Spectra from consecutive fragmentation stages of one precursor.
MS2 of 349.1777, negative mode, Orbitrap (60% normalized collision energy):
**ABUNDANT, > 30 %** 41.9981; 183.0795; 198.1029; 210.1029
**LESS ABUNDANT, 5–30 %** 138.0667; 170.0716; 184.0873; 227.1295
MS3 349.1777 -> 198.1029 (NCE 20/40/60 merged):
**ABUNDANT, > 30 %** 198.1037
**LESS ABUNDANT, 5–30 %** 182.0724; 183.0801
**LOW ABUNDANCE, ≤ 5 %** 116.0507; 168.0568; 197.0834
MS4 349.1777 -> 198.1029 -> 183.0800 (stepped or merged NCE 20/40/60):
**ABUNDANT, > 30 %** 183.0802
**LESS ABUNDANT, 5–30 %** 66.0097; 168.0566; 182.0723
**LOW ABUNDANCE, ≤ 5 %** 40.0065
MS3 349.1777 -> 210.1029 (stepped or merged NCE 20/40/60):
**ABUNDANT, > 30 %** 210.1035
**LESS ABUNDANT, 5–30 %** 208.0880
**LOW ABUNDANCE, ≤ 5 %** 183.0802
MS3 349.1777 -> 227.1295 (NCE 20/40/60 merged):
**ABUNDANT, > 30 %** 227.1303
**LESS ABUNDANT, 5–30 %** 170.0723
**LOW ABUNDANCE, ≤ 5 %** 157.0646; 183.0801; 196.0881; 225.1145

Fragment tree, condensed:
C19H21N6O- -(C7H9N3O)-> C12H12N3- -(CH3)-> C11H9N3-
C19H21N6O- -(C6H9N3O)-> C13H12N3-
C19H21N6O- -(C6H6N2O)-> C13H15N4-
Adduct: [M-H]-
Formula: C19H22N6O
Smiles: Cc1cc(C(=O)N2CCC(c3nc(-c4ccccc4)n[nH]3)CC2)nn1C
